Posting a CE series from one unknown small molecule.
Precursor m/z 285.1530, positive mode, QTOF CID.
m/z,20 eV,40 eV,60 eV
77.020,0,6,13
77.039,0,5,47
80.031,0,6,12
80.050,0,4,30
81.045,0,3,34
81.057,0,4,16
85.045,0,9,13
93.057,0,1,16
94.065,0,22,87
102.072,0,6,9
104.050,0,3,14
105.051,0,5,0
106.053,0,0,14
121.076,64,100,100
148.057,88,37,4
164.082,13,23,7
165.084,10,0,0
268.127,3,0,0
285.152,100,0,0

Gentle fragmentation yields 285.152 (C13H19F2N4O+) as the main ion, while stronger fragmentation makes 121.076 (C7H9N2+) the main ion.
{"adduct": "[M+H]+", "fragments": "164.082 C8H10N3O+; 148.057 C6H8F2NO+; 121.076 C7H9N2+; 106.053 C6H6N2+; 104.050 C7H6N+; 94.065 C6H8N+; 85.045 C5H6F+; 81.045 C4H5N2+", "formula": "C13H18F2N4O", "smiles": "O=C(NC1CCc2[nH]ncc2C1)N1CCCC1C(F)F"}
